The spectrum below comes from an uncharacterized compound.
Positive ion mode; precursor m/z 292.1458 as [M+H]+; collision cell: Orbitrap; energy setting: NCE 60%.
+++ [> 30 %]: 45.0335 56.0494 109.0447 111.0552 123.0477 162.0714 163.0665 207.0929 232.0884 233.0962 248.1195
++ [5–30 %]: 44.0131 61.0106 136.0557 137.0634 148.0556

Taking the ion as [M+H]+, the neutral mass is 292.1458 - 1.0073 = 291.1385 Da.
Entry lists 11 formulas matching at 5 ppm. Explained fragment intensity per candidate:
C15H18FN3O2 +0.8 ppm, 96%
C16H22NO2P -1.0 ppm, 58%
C10H19ClFN7 +3.7 ppm, 59%
m/z 111.0552 cannot arise from C10H19ClFN7, but from C15H18FN3O2 it is readily C5H7N2O+.
Fragment-based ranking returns C15H18FN3O2; error = +0.8 ppm, RDBE = 8.
Can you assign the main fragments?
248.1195 C13H15FN3O+, loss of C2H4O
232.0884 C12H11FN3O+, loss of C3H8O
207.0929 C11H12FN2O+, loss of C4H7NO
162.0714 C10H9FN+, loss of C5H10N2O2
111.0552 C5H7N2O+, loss of C10H12FNO
Putative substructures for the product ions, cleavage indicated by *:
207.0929 *c1ccc(C2=NNC(=O)CC2C)cc1F
111.0552 *C1=NNC(=O)CC1C
The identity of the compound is CC1CC(=O)NN=C1c1ccc(N2CCOCC2)c(F)c1, formula C15H18FN3O2.
